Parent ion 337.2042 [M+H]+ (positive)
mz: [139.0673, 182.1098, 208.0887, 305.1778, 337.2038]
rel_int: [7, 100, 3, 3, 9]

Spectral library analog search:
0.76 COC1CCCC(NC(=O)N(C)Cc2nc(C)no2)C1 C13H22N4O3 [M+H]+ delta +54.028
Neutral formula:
C17H25FN4O2
Calculated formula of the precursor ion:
C17H26FN4O2+
Best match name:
4-(3-fluoropyridin-2-yl)-N-(2-methoxycyclohexyl)piperazine-1-carboxamide
Canonical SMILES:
COC1CCCCC1NC(=O)N1CCN(c2ncccc2F)CC1
Instrument:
Bruker timsTOF Pro 2
Which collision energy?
20 eV
CCS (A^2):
181.8
